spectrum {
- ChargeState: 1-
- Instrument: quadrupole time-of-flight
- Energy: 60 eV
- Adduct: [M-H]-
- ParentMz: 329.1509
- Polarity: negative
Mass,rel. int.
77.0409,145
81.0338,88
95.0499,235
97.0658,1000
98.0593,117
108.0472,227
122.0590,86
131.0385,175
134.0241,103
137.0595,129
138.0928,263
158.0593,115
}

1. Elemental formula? C18H22N2O4
2. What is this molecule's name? 4-({2-[(3,5-dimethyl-1,2-oxazol-4-yl)methyl]-N-methylpropanamido}methyl)benzoic acid
3. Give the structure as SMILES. Cc1noc(C)c1CC(C)C(=O)N(C)Cc1ccc(C(=O)O)cc1
